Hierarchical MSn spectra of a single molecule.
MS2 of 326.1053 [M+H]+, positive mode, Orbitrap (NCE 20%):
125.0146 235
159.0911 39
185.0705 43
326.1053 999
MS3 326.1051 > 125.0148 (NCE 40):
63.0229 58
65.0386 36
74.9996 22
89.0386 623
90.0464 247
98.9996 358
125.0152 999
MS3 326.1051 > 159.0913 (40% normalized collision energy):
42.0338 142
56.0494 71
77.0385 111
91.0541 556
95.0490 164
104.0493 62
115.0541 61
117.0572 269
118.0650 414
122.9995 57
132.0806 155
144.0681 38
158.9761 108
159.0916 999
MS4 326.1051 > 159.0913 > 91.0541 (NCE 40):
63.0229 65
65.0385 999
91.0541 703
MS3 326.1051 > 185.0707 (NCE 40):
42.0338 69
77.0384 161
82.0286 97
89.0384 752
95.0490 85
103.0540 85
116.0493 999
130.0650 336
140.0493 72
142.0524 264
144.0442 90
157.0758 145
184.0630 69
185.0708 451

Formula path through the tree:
C18H17ClN3O+ -(C11H11N3O)-> C7H6Cl+
C18H17ClN3O+ -(C8H6ClNO)-> C10H11N2+ -(C3H4N2)-> C7H7+
C18H17ClN3O+ -(C7H8ClN)-> C11H9N2O+
Q: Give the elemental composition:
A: C18H16ClN3O
Q: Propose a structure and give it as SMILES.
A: Clc1ccc(CNC(=O)c2cc(C)nn2-c2ccccc2)cc1
Q: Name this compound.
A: N-[(4-CHLOROPHENYL)METHYL]-3-METHYL-1-PHENYL-1H-PYRAZOLE-5-CARBOXAMIDE
